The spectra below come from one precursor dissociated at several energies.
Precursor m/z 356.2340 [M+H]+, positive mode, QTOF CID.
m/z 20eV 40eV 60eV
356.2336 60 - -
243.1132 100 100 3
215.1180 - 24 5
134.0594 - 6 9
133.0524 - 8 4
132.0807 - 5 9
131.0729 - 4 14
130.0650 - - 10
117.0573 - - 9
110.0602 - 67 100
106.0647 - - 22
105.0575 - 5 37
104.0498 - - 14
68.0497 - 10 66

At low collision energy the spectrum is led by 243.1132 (C14H15N2O2+); at high energy, 110.0602 (C6H8NO+) takes over.
Question: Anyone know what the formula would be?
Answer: C21H29N3O2
Question: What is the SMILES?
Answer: Cc1ccc(C(=O)N2CC(C)CC(C)C2)cc1NCc1c(C)noc1C
